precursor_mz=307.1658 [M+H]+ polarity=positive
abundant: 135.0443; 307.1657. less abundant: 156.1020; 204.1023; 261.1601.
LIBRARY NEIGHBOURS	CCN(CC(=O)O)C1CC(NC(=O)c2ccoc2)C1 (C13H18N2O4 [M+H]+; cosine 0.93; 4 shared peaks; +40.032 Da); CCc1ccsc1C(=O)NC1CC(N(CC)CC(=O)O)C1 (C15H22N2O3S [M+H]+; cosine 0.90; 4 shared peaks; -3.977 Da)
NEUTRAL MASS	306.1580
FORMULA	C16H22N2O4
PRECURSOR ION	C16H23N2O4+
SMILES	CCN(CC(=O)O)C1CC(NC(=O)c2ccccc2OC)C1
NAME	2-{ethyl[3-(2-methoxybenzamido)cyclobutyl]amino}acetic acid
INSTRUMENT	Bruker timsTOF Pro 2
COLLISION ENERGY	20 eV
CCS	175.0
